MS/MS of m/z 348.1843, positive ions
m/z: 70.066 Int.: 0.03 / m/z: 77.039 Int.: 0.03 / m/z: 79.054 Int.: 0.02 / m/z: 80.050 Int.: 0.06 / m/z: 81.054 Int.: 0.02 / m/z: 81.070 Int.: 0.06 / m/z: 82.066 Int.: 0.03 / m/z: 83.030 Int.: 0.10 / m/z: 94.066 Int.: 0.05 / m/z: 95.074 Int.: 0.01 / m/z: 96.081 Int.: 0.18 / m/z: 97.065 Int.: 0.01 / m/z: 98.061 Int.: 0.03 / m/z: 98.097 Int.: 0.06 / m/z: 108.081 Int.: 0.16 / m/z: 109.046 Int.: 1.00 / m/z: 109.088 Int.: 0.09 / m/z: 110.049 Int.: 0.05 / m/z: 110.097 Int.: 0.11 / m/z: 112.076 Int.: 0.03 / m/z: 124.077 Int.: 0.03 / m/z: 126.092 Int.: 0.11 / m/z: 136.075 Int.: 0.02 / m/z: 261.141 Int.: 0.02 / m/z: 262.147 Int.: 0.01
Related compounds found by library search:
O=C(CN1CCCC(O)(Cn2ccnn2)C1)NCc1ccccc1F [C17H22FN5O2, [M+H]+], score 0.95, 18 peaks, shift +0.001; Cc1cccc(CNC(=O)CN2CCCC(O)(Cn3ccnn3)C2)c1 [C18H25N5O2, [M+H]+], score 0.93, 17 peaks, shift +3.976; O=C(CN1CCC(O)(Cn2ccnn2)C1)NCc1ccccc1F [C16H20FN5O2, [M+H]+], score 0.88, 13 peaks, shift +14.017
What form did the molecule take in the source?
[M+H]+
Which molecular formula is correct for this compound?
C17H22FN5O2
For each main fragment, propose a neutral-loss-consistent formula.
126.092 C7H12NO+, 110.097 C7H12N+, 109.046 C7H6F+, 108.081 C7H10N+, 98.097 C6H12N+, 96.081 C6H10N+, 81.070 C6H9+, 80.050 C5H6N+
Connectivity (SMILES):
O=C(CN1CCCC(O)(Cn2ccnn2)C1)NCc1ccc(F)cc1
Instrument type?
Bruker timsTOF Pro 2
Collision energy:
60 eV
Collision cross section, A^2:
184.2
